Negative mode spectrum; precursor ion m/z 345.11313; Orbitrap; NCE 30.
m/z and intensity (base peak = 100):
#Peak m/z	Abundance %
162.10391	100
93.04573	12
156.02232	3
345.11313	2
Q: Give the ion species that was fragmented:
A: [M-H]-
Q: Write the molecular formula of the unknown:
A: C17H19ClN4O2
Q: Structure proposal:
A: COc1cc(NC(=O)N2CCN(c3ccncc3)CC2)ccc1Cl
